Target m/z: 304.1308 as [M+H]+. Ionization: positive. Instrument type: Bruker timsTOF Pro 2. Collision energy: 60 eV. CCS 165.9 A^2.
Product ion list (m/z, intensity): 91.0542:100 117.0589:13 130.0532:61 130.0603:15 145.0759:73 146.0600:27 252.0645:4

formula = C15H17N3O4
rdbe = 9
smiles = c12ccccc1n(C)nc2CC(=O)NC1CCOC1C(=O)O
